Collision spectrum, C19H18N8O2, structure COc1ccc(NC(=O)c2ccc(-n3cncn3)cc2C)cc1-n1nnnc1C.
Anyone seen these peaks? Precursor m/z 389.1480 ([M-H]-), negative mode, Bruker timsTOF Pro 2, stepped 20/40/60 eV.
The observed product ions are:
Less abundant [5-30%] at m/z 119.0248 / 172.0517 [C9H6N3O-] / 320.1144 [C17H14N5O2-] / 331.0961 / 374.1241 [C18H14N8O2-].
Abundant [above 30% of base peak] at m/z 160.0516 [C8H6N3O-] / 346.1176 / 389.1472 [C19H17N8O2-].
